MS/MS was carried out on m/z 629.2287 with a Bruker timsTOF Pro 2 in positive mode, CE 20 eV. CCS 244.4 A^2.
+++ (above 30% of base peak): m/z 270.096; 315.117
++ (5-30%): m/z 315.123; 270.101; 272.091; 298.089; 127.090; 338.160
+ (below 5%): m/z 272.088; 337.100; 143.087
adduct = [2M+H]+
formula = C14H19FN2O3S
precursor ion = C28H39F2N4O6S2+
fragments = 270.096 C13H17FNO2S+
groups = amide, sulfonamide, benzene ring, aryl fluoride
smiles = Cc1cc(F)cc(S(=O)(=O)N(C)C2(C(N)=O)CCCC2)c1
